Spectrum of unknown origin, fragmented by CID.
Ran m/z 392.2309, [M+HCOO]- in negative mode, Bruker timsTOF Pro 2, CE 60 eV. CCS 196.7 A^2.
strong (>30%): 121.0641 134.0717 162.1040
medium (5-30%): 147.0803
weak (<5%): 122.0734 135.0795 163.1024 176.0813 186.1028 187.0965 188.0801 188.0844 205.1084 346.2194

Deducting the [M+HCOO]- adduct from the precursor gives 392.2309 - 44.9982 = 347.2327 Da.
Taking C18H29N5O2 from the 14 candidates at 10 ppm (+1.6 ppm error, RDBE 7).
MS2 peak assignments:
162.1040 C9H12N3-, loss of C10H18N2O4
134.0717 C7H8N3-, loss of C12H22N2O4
122.0734 C6H8N3-, loss of C13H22N2O4
121.0641 C8H9O-, loss of C11H21N5O3
Explained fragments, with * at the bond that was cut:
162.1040 *C1CCc2nnc(C3CC3)n2C1
Everything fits N(C(=O)C1CCc2nnc(C3CC3)n2C1)C(C)(C)CN1CCOCC1, a C18H29N5O2 molecule.
